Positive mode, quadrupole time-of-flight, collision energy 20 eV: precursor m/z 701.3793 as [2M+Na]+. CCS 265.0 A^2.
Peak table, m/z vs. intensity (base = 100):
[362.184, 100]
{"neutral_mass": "339.1947", "formula": "C20H25N3O2"}
